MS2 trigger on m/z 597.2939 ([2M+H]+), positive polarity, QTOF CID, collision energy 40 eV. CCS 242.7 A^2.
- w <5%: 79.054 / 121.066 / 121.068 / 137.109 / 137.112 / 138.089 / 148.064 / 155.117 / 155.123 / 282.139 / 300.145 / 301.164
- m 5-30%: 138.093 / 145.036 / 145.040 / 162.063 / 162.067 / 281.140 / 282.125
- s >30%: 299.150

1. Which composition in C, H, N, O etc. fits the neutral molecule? C16H18N4O2
2. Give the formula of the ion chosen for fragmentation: C32H37N8O4+
3. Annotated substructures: amide, lactam, pyridine
4. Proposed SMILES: O=C1CCC(NC(=O)c2cc3cccnc3[nH]2)C(C2CC2)N1
